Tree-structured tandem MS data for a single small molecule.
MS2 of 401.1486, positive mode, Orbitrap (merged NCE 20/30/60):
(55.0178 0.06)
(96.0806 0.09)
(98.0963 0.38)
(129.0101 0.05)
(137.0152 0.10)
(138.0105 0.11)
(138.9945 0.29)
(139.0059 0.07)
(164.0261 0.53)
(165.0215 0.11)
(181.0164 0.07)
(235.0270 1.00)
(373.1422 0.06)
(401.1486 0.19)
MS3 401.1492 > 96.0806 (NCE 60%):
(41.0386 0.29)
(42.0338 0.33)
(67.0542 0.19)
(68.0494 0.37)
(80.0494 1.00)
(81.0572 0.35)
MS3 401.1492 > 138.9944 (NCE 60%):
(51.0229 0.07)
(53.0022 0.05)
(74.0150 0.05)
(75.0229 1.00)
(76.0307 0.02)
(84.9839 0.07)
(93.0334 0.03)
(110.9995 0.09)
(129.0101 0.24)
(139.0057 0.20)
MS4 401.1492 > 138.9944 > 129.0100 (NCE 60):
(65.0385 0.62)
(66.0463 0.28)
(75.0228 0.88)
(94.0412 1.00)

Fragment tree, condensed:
C19H22ClN6O2+ -(C13H12ClN5O2)-> C6H10N+
Question: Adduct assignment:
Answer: [M+H]+
Question: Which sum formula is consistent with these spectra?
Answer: C19H21ClN6O2
Question: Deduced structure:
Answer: O=C(CCc1nnc(-c2ccc(Cl)cc2)o1)N1CCC(Cn2ccnn2)CC1
